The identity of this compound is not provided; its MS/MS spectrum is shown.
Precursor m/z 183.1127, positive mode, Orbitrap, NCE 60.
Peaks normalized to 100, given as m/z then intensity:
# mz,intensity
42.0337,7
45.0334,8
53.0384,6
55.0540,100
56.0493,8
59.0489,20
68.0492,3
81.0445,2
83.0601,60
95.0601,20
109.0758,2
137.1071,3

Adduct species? [M+H]+. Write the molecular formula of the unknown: C9H14N2O2. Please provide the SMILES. CC(C)C(C(=O)O)n1cc(C)cn1. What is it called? 3-methyl-2-(4-methyl-1H-pyrazol-1-yl)butanoic acid.
